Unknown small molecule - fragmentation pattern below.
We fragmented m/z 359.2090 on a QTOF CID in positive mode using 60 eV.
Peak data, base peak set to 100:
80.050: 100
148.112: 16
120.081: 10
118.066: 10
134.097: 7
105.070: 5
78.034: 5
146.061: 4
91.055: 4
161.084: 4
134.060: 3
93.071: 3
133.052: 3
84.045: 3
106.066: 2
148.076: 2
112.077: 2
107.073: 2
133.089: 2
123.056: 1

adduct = [M+H]+
neutral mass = 358.2005
precursor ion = C19H27N4O3+
fragments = 148.112 C10H14N+, 146.061 C9H8NO+, 134.097 C9H12N+, 120.081 C8H10N+, 118.066 C8H8N+, 105.070 C8H9+, 80.050 C5H6N+, 78.034 C5H4N+
formula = C19H26N4O3
rdbe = 9
groups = amide; methoxy; tertiary amine; benzene ring; pyrrolidine
smiles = CCN(C(=O)CN1CC(OC)CC1c1nc(C)no1)c1ccccc1C
